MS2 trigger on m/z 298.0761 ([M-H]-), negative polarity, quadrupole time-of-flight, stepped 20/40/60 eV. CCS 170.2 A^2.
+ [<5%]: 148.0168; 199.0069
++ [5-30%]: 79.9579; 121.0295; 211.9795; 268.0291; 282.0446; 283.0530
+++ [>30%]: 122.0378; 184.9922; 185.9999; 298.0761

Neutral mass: 299.0827
Report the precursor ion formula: C13H16NO5S-
For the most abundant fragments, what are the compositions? 283.0530 C12H13NO5S-; 282.0446 C12H12NO5S-; 268.0291 C11H10NO5S-; 199.0069 C8H7O4S-; 184.9922 C7H5O4S-; 122.0378 C7H6O2-; 121.0295 C7H5O2-; 79.9579 O3S-
Determine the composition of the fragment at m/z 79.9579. O3S-
What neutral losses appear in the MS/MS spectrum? CH3 (a methyl radical) to 283.0530
Molecular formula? C13H17NO5S
What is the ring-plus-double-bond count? 6
Groups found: carboxylic acid, methoxy, sulfonamide, benzene ring
Predicted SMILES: C=CC(C)NS(=O)(=O)c1ccc(OC)c(CC(=O)O)c1
Library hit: 2-{5-[(but-3-en-2-yl)sulfamoyl]-2-methoxyphenyl}acetic acid
